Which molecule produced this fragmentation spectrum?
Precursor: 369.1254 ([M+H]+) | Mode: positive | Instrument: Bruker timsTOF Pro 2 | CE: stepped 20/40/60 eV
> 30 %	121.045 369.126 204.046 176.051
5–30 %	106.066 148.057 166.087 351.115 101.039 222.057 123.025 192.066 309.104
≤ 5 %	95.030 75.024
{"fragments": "204.046 C11H7FNO2+, 176.051 C10H7FNO+, 148.057 C9H7FN+", "formula": "C20H17FN2O4", "rdbe": "13", "smiles": "O=C(O)CCc1ccc(NC(=O)Cc2coc(-c3ccc(F)cc3)n2)cc1"}
